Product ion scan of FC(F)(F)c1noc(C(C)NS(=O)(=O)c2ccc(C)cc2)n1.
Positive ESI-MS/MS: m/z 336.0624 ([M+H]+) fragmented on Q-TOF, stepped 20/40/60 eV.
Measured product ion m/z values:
minor, 0-5%: 117.0660; 198.0545. moderate, 5-30%: 117.0567. major, 30-100%: 91.0546; 155.0164.
CCS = 166.7
